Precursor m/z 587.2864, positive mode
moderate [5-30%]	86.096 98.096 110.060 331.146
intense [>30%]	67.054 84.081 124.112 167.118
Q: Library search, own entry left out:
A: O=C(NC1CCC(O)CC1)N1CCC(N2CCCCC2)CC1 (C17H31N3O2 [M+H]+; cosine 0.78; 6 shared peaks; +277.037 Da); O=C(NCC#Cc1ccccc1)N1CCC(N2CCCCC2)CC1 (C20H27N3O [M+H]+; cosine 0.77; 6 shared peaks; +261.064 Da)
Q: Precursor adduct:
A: [M+H]+
Q: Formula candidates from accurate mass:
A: C33H38N4O6 (0.0 ppm), C25H47F5O5S2 (+1.1 ppm), C36H37F3N2O2 (-2.7 ppm), C26H46F3N2O5PS (-4.4 ppm); 232 CHNOPSFCl formulas within 5 ppm
Q: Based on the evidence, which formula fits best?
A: C33H38N4O6
Q: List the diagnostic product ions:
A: 84.081 = tetrahydropyridinium (piperidine type)
Q: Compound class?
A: Alkaloids and derivatives / Camptothecins
Q: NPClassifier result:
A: Alkaloids > Tryptophan alkaloids > Pyrroloquinoline alkaloids
Q: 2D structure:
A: CCc1c2c(nc3ccc(OC(=O)N4CCC(N5CCCCC5)CC4)cc13)-c1cc3c(c(=O)n1C2)COC(=O)C3(O)CC
Q: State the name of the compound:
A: irinotecan
Q: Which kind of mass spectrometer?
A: Orbitrap ID-X
Q: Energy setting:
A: NCE 60
